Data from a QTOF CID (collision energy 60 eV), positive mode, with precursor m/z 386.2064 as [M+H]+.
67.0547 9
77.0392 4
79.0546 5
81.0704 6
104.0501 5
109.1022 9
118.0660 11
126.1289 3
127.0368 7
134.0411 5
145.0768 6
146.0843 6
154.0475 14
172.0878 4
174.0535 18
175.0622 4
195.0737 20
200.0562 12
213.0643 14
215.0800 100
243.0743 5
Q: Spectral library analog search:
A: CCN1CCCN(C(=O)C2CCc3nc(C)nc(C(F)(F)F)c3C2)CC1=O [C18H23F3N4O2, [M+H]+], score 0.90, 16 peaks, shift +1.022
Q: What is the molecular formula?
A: C19H26F3N3O2
Q: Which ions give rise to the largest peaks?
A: 215.0800 C10H10F3N2+, 213.0643 C10H8F3N2+, 174.0535 C8H7F3N+
Q: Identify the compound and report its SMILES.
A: Cc1nc2c(c(C(F)(F)F)n1)CC(C(=O)NCC1(CO)CCCCC1)CC2
